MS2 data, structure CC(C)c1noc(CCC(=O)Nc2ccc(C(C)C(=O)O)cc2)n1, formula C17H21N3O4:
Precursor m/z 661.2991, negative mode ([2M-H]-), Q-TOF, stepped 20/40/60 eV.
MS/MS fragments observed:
286.1562	100
330.1454	67
202.0876	45
243.1013	31
98.0248	29
83.0618	6
174.0927	5
200.0716	4
118.0662	4
139.0880	3
146.0615	3
